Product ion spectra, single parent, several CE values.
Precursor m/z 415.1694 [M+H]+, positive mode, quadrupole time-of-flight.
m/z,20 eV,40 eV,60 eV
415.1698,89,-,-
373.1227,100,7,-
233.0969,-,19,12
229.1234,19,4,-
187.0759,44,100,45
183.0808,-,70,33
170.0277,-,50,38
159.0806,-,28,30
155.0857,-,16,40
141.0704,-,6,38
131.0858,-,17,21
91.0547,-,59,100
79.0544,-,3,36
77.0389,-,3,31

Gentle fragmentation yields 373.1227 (C19H21N2O4S+) as the main ion, while stronger fragmentation makes 91.0547 (C7H7+) the main ion.
1. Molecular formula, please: C22H26N2O4S
2. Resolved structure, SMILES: CC(C)c1ccc2c(c1)C1(CCO2)CC1C(=O)NCc1cccc(S(N)(=O)=O)c1
